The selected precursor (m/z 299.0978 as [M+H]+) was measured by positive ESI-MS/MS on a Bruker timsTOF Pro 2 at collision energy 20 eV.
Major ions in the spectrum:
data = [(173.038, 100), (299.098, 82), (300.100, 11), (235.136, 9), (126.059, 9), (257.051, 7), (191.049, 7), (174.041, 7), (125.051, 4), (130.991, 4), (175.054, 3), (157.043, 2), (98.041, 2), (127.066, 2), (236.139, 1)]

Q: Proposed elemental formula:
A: C12H15FN4O2S
Q: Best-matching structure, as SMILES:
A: c1ccc(F)c(N(C)S(=O)(=O)c2cn(C(C)C)cn2)n1
Q: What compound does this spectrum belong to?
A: N-(3-fluoropyridin-2-yl)-N-methyl-1-(propan-2-yl)-1H-imidazole-4-sulfonamide
